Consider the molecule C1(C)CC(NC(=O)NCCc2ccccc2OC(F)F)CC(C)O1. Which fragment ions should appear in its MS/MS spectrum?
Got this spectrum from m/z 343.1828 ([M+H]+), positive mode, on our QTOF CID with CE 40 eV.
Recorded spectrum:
[69.070, 0.46]; [77.039, 0.03]; [91.054, 0.03]; [93.070, 0.04]; [95.086, 0.04]; [103.055, 0.07];
[113.096, 0.09]; [120.081, 0.12]; [121.065, 1.00]; [128.050, 0.04]; [130.123, 0.05]; [131.049, 0.04];
[148.076, 0.38]; [164.071, 0.07]; [168.082, 0.07]; [171.062, 0.03]
